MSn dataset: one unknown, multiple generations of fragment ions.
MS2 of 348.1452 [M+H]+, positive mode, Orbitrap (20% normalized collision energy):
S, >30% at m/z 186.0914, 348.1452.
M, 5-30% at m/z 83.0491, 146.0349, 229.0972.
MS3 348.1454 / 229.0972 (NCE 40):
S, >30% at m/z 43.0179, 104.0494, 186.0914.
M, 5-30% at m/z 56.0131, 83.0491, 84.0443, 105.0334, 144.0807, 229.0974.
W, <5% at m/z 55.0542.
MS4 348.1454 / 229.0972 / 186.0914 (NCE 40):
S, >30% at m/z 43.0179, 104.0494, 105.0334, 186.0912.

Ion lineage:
C19H18N5O2+, minus C6H5N3 gives C13H13N2O2+, minus CHNO gives C12H12NO+
FORMULA	C19H17N5O2
SMILES	Cc1oc(-c2ccccc2)nc1CCNC(=O)c1cnn2ccncc12
